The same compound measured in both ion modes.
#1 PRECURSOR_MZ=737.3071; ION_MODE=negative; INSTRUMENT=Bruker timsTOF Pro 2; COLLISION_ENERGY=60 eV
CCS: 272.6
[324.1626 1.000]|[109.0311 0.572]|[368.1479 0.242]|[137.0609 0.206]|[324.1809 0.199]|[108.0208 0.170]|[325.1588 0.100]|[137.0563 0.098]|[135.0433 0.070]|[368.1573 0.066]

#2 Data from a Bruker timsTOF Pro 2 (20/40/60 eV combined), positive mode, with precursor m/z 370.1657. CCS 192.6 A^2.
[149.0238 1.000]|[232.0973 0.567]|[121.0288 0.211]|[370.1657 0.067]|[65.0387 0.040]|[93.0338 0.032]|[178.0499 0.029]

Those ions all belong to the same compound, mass 369.1572 from 737.3071 as [2M-H]-, 369.1584 from 370.1657 as [M+H]+.
Question: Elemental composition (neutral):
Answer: C21H23NO5
Question: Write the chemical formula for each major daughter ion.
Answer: from the [M+H]+ precursor, 232.0973 C13H14NO3+, 149.0238 C8H5O3+, 121.0288 C7H5O2+, 93.0338 C6H5O+, 65.0387 C5H5+
Question: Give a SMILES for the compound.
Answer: CCOc1ccccc1OC1CCN(C(=O)c2ccc(C(=O)O)cc2)CC1
